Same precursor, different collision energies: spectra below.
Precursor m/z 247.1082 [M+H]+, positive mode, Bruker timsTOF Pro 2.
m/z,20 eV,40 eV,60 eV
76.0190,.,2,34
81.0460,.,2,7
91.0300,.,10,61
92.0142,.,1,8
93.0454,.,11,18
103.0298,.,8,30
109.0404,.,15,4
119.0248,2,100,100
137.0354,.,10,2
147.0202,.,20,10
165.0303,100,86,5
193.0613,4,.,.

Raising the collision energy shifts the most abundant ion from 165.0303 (C7H5N2O3+) to 119.0248 (C6H3N2O+).
Which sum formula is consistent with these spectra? C13H14N2O3. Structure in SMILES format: C=CC(C)OC(=O)c1cnc2onc(CC)c2c1.
